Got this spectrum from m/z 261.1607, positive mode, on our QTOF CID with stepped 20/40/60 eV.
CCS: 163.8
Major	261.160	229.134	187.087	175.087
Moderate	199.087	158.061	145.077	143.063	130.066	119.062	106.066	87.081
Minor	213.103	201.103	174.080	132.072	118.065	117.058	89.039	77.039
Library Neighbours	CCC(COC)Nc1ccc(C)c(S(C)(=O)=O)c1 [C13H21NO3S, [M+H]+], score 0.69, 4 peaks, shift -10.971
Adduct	[M+H]+
Candidate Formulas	C8H20N8S (+1.0 ppm), C15H20N2O2 (+3.6 ppm), C10H21ClN6 (+6.9 ppm), C10H20F4N2O (+8.6 ppm), C12H24N2O2S (-9.3 ppm); 9 CHNOPSFCl formulas within 10 ppm
Formula	C15H20N2O2
Smiles	CCC(COC)Nc1cccc(-c2nc(C)co2)c1
Name	N-(1-methoxybutan-2-yl)-3-(4-methyl-1,3-oxazol-2-yl)aniline
